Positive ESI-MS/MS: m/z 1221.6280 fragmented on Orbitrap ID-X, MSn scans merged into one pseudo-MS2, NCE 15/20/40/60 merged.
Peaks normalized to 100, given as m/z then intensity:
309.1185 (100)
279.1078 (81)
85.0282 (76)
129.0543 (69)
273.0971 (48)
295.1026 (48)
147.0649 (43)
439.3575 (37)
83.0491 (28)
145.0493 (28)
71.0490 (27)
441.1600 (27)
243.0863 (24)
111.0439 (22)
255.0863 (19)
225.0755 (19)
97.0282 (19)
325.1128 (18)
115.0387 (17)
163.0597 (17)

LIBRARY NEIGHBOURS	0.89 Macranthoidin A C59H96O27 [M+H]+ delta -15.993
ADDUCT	[M+H]+
FORMULA	C59H96O26
FRAGMENTS	309.1185 C12H21O9+, 279.1078 C11H19O8+, 273.0971 C12H17O7+, 129.0543 C6H9O3+, 85.0282 C4H5O2+
CLASS	Lipids and lipid-like molecules > Prenol lipids
GROUPS	ester, alcohol, glycoside
SMILES	CC1OC(OC2C(CO)OC(OCC3OC(OC(=O)C45CCC(C)(C)CC4C4=CCC6C7(C)CCC(OC8OCC(O)C(O)C8OC8OC(CO)C(O)C(O)C8O)C(C)(C)C7CCC6(C)C4(C)CC5)C(O)C(O)C3O)C(O)C2O)C(O)C(O)C1O
NAME	Ciwujianoside A1
REPORTED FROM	Eleutherococcus senticosus, Anemone flaccida, Caulophyllum thalictroides
